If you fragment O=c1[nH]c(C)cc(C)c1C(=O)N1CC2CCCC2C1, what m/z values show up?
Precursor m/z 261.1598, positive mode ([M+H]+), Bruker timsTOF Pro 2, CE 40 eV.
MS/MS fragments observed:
94.0663 / 19 "C6H8N+"; 112.1132 / 7 "C7H14N+"
150.0556 / 100 "C8H8NO2+"
